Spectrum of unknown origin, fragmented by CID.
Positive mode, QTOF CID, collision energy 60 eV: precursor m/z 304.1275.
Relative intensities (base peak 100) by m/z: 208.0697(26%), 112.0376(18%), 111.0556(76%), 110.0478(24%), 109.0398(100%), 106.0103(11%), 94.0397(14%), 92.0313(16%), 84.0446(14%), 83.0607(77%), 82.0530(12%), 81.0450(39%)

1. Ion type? [M+H]+
2. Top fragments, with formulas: 208.0697 C7H9F3N3O+; 112.0376 C3H5F3N+; 111.0556 C5H7N2O+; 110.0478 C5H6N2O+; 109.0398 C5H5N2O+; 92.0313 C3H4F2N+; 83.0607 C4H7N2+; 81.0450 C4H5N2+
3. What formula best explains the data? C13H16F3N3O2
4. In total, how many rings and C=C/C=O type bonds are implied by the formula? 6
5. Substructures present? amide; methoxy; trifluoromethyl
6. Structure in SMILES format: COc1cncc(C(=O)N(CC(F)(F)F)C2CCCC2)n1
